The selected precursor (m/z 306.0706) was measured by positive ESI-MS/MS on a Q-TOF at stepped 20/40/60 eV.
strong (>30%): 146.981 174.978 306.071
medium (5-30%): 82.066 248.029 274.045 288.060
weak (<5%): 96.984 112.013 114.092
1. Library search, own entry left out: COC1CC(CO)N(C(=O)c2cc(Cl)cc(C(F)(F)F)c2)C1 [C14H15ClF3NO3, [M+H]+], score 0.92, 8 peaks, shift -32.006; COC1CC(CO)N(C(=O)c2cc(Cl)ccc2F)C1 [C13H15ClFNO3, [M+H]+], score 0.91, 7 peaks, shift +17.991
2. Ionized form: [M+H]+
3. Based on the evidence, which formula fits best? C13H14ClF2NO3
4. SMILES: c1c(F)c(Cl)cc(F)c1C(=O)N1CC(OC)CC1CO
